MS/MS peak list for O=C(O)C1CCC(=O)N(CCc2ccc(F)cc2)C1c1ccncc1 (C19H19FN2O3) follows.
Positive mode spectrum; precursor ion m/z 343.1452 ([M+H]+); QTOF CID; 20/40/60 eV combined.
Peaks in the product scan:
ABUNDANT (over 30%):
80.050 [C5H6N+] / 343.146 [C19H20FN2O3+]
LESS ABUNDANT (5 to 30%):
103.055 [C8H7+] / 123.061 [C8H8F+] / 175.087 [C10H11N2O+] / 220.085 [C11H12N2O3+]
LOW ABUNDANCE (up to 5%):
77.039 [C6H5+] / 93.057 [C6H7N+] / 106.065 [C7H8N+] / 119.062 / 121.076 [C7H9N2+] / 130.065 [C9H8N+] / 132.081 [C9H10N+] / 147.092 / 192.082 [C11H11FNO+]
CCS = 178.2
